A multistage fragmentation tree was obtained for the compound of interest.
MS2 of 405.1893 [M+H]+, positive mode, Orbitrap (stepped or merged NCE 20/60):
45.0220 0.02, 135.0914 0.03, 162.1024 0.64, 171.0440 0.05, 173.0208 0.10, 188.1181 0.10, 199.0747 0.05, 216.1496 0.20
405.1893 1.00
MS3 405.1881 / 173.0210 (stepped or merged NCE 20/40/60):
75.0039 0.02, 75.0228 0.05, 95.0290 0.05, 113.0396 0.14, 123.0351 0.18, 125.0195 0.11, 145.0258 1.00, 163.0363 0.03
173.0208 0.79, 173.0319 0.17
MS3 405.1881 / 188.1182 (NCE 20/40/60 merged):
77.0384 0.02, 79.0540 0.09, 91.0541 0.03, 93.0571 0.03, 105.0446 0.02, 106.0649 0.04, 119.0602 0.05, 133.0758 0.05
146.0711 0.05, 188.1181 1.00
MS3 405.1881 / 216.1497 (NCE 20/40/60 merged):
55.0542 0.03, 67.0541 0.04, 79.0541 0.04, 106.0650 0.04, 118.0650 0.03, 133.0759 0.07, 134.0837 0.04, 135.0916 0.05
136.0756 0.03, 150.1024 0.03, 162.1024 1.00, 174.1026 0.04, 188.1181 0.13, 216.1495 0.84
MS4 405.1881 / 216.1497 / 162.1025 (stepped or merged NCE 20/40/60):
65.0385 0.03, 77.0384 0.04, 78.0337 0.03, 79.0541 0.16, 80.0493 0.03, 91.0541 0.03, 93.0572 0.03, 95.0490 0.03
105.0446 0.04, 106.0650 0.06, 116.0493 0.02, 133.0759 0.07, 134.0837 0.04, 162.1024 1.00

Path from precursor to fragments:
C21H24F3N4O+, minus C13H20N4 gives C8H4F3O+
C21H24F3N4O+, minus C10H10F3NO gives C11H14N3+
C21H24F3N4O+, minus C8H6F3NO gives C13H18N3+, minus C4H6 gives C9H12N3+
{"formula": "C21H23F3N4O", "smiles": "FC(F)(F)c1cccc(C(=O)NC2CCN(c3cc4c(nn3)CCCC4)CC2)c1"}
